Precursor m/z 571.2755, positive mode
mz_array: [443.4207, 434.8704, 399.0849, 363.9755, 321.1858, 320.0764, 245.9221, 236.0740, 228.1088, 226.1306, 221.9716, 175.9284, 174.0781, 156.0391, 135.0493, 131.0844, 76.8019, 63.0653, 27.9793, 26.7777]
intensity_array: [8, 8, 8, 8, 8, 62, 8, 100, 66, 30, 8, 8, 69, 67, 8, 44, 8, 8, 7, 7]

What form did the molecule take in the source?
[2M+Na]+
What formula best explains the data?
C14H18N4O2
Annotation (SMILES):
COc1cccc(-c2nnn(C3CCCCC3O)n2)c1
Can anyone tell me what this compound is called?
2-[5-(3-methoxyphenyl)-2H-1,2,3,4-tetrazol-2-yl]cyclohexan-1-ol
Which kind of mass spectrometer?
Bruker timsTOF Pro 2
Collision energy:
60 eV
CCS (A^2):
230.5
